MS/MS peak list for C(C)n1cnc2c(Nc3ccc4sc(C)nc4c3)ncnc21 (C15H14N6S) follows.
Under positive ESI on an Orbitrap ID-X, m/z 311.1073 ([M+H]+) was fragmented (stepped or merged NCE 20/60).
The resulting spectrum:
Strong (> 30 %):
283.0763 [C13H11N6S+] 311.1079 [C15H15N6S+]
Medium (5–30 %):
94.0398 164.0402 [C8H8N2S+] 190.0433 216.0351 256.0651
Weak (≤ 5 %):
112.0504 148.0214 [C8H6NS+] 165.0480 [C8H9N2S+] 175.0325 242.0496 266.0496 [C13H8N5S+] 281.0612 [C13H9N6S+]
